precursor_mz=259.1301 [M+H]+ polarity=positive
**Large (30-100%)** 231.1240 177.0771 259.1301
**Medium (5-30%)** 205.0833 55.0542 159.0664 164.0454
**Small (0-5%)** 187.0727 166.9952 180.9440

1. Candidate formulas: C12H14N6O (-0.3 ppm), C12H22N2S2 (+1.5 ppm), C7H14F4N6 (+4.7 ppm), C11H18N2O5 (+4.8 ppm); 8 CHNOPSFCl formulas within 5 ppm
2. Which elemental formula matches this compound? C12H14N6O
3. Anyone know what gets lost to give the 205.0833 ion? C4H6
4. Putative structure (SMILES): CN(C(=O)c1ccc(-c2nn[nH]n2)cn1)C1CCC1
5. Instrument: Orbitrap ID-X
6. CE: NCE 15%
